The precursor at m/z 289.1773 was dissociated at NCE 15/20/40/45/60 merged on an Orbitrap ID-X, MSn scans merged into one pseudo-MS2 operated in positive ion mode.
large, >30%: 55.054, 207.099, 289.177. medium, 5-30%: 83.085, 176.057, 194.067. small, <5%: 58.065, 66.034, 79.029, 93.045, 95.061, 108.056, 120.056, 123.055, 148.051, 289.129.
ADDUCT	[M+H]+
NEUTRAL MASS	288.1699
CANDIDATE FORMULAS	C16H23F3O (-0.3 ppm), C14H20N6O (+0.6 ppm), C14H28N2S2 (+2.2 ppm), C11H21FN6O2 (-3.4 ppm), C19H22F2 (+3.7 ppm); 6 CHNOPSFCl formulas within 5 ppm
FORMULA	C14H20N6O
FRAGMENTS	207.099 C8H11N6O+, 176.057 C7H6N5O+, 55.054 C4H7+
RDBE	8
SMILES	CN(C(=O)c1n[nH]nc1-c1ccnn1C)C1CC(C)(C)C1
